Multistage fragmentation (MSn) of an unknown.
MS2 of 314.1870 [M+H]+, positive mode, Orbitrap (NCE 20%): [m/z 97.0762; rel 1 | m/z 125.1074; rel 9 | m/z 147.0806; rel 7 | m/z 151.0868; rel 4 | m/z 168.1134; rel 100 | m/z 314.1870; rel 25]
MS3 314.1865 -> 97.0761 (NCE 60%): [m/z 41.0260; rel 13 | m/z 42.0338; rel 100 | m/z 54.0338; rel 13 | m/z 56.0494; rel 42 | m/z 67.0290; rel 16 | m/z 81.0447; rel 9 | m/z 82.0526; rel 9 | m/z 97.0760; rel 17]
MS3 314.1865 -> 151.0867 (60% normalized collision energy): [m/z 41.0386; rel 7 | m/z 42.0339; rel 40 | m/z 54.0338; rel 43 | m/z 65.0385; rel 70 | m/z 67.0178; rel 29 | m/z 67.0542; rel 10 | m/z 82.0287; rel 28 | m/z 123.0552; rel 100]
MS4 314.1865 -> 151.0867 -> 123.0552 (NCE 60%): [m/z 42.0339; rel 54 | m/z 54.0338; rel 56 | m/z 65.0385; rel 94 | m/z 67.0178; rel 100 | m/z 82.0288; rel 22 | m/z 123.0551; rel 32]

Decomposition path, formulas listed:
C18H24N3O2+ -(C13H15NO2)-> C5H9N2+
C18H24N3O2+ -(C10H13NO)-> C8H11N2O+ -(C2H4)-> C6H7N2O+
formula: C18H23N3O2
smiles: CCn1nc(C)c(C(=O)NC2COc3c2ccc(C)c3C)c1C
